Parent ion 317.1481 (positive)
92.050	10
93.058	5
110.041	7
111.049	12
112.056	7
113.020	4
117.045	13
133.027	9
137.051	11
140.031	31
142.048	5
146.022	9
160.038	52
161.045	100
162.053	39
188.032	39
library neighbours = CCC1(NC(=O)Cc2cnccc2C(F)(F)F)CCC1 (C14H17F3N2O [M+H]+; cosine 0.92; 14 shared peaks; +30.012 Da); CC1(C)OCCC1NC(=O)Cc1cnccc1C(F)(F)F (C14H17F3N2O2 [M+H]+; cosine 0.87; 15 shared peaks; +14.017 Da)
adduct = [M+H]+
formula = C15H19F3N2O2
fragments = 188.032 C8H5F3NO+, 162.053 C7H7F3N+, 161.045 C7H6F3N+, 160.038 C7H5F3N+, 146.022 C6H3F3N+
smiles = c1(C(F)(F)F)ccncc1CC(=O)NC1CCOC(C)(C)C1
instrument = Bruker timsTOF Pro 2
collision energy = 60 eV
ccs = 179.4
